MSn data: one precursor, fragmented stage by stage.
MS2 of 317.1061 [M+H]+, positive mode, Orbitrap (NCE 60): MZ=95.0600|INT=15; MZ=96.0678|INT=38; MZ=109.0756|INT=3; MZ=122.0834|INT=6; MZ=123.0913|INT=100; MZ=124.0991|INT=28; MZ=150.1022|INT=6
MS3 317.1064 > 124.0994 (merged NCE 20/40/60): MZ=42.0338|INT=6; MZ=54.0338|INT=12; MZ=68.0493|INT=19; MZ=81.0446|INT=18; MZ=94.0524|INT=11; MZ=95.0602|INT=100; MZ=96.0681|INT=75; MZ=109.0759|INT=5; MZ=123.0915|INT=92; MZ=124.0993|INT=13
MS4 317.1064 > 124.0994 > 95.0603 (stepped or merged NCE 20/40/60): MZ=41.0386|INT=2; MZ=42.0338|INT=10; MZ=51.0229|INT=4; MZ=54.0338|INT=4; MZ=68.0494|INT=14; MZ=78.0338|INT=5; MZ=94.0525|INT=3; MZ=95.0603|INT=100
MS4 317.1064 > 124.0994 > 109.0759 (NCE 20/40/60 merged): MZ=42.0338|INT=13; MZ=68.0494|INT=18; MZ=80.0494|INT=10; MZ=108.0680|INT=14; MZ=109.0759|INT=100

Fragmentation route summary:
C15H17N4O2S+ -(C8H5N2O2S)-> C7H12N2+ -(C2H5)-> C5H7N2+
C15H17N4O2S+ -(C8H5N2O2S)-> C7H12N2+ -(CH3)-> C6H9N2+
Top-ranked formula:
C15H16N4O2S
SMILES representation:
CCn1cnc2c1CN(S(=O)(=O)c1ccc(C#N)cc1)CC2
What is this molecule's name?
4-({3-ETHYL-3H,4H,5H,6H,7H-IMIDAZO[4,5-C]PYRIDIN-5-YL}SULFONYL)BENZONITRILE
